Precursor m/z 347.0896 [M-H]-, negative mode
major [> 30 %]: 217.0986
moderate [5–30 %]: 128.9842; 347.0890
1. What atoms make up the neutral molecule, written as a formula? C17H20N2O2S2
2. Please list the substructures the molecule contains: amide; thioether; benzene ring; thiophene
3. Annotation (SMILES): CSc1ccsc1C(=O)Nc1cccc(NC(=O)C(C)(C)C)c1
4. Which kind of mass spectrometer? Bruker timsTOF Pro 2
5. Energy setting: 20 eV
6. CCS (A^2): 196.0
